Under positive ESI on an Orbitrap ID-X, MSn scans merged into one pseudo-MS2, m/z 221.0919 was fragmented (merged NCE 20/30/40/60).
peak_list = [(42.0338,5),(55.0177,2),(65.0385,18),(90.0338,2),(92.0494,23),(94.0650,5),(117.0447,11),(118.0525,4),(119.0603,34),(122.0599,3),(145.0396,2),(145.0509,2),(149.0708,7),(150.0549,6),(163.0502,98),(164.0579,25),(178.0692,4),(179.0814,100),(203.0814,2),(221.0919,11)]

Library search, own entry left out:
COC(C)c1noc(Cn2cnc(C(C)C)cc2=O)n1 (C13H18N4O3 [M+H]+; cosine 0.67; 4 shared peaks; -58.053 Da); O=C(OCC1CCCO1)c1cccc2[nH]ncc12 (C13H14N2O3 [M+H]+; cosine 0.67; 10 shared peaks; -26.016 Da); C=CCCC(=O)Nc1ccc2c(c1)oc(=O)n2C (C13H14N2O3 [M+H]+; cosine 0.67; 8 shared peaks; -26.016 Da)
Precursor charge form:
[M+H]+
Formulas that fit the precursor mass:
C9H14F2N2S (+0.2 ppm), C11H12N2O3 (-0.8 ppm), C6H13ClN6O (+3.1 ppm)
Assigned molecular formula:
C11H12N2O3
Annotate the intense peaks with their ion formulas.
179.0814 C9H11N2O2+; 163.0502 C8H7N2O2+; 119.0603 C7H7N2+
Which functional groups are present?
carboxylic acid, lactam, aniline nitrogen, benzene ring
Elucidated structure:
CN1CCC(=O)Nc2cc(C(=O)O)ccc21
